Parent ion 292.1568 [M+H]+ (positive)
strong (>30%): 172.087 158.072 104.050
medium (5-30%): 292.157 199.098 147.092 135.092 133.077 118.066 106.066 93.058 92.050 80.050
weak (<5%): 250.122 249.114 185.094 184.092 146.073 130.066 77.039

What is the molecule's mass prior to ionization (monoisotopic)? 291.1484
Candidate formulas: C17H17N5 (+3.9 ppm), C11H19F2N5O2 (-4.0 ppm), C9H18F5N5 (+4.4 ppm), C9H21N7O2S (+6.1 ppm), C14H23F2NOS (+9.2 ppm); 17 CHNOPSFCl formulas within 10 ppm
What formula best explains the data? C17H17N5
Structural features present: tertiary amine; benzene ring; pyridine
Write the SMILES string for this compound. c1ccc(-c2nnc3n2CCN(Cc2ccncc2)C3)cc1
Which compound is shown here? 4-({3-phenyl-5H,6H,7H,8H-[1,2,4]triazolo[4,3-a]pyrazin-7-yl}methyl)pyridine
Instrument: Bruker timsTOF Pro 2
Energy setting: 40 eV
